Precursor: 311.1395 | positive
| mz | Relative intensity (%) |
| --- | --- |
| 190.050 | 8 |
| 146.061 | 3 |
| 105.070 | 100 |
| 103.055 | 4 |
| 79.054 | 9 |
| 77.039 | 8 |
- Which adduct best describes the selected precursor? [M+H]+
- Candidate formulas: C9H20FN6O3P (+1.2 ppm), C18H18N2O3 (+1.6 ppm), C18H18F4 (-7.2 ppm); 39 CHNOPSFCl formulas within 10 ppm
- What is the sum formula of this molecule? C18H18N2O3
- Structural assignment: Cc1ccc(CNC(=O)c2ccc(N3CCOC3=O)cc2)cc1
- Which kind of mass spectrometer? Bruker timsTOF Pro 2
- Which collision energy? 40 eV
- CCS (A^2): 180.6
